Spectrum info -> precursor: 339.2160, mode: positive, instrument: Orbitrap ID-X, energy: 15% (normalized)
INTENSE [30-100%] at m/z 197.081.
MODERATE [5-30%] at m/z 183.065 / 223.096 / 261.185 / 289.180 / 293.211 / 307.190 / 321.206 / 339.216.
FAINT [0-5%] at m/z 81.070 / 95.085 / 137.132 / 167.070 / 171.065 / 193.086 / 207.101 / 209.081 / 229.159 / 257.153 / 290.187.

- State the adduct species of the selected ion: [M+H]+
- Fragmentation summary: 321.206 C19H29O4+, 289.180 C18H25O3+, 197.081 C10H13O4+
- What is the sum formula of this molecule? C19H30O5
- What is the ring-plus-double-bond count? 5
- Contained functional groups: ketone; alcohol; methoxy; long alkyl chain
- Give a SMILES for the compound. COC1=C(OC)C(=O)C(CCCCCCCCCCO)=C(C)C1=O
- Name: idebenone
